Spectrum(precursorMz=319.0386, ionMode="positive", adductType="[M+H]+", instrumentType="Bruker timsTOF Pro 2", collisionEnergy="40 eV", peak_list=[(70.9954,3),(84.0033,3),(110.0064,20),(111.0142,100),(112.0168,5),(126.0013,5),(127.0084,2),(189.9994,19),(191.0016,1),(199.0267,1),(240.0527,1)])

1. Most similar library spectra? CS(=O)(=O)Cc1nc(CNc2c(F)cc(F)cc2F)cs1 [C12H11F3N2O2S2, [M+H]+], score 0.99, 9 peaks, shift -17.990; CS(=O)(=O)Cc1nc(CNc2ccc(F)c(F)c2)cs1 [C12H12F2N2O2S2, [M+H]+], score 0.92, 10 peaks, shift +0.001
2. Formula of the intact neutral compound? C12H12F2N2O2S2
3. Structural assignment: CS(=O)(=O)Cc1nc(CNc2c(F)cccc2F)cs1
